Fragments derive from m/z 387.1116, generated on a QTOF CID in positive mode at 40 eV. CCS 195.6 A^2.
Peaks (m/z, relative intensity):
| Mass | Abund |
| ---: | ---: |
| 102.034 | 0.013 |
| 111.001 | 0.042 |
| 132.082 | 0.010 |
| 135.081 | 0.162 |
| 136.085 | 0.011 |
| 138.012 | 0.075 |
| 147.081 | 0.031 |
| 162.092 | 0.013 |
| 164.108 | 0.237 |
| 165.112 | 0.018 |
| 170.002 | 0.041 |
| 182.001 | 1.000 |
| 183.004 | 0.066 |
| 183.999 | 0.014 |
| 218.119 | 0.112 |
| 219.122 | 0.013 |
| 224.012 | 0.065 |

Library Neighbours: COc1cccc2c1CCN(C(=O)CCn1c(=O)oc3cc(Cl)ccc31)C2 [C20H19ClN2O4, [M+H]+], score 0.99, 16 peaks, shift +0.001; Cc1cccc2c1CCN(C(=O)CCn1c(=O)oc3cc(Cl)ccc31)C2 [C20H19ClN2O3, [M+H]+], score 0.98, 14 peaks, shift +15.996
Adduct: [M+H]+
Formula: C20H19ClN2O4
Precursor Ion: C20H20ClN2O4+
Fragments: 182.001 C8H5ClNO2+, 164.108 C10H14NO+, 135.081 C9H11O+
Smiles: COc1ccc2c(c1)CN(C(=O)CCn1c(=O)oc3cc(Cl)ccc31)CC2
